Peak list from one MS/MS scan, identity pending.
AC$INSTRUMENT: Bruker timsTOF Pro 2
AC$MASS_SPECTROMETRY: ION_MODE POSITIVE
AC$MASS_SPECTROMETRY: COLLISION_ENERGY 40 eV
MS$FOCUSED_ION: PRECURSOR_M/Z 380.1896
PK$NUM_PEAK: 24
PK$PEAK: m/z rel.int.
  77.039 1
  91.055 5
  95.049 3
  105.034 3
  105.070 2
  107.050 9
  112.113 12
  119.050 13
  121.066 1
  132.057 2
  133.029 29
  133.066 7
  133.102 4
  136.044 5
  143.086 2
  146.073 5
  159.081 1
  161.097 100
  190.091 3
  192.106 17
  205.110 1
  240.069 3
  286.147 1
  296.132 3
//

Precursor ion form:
[M+H]+
Composition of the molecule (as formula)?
C20H29NO4S
Structure, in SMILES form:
CCCCN(C(=O)C1CC(C)(C)Oc2ccccc21)C1CCS(=O)(=O)C1
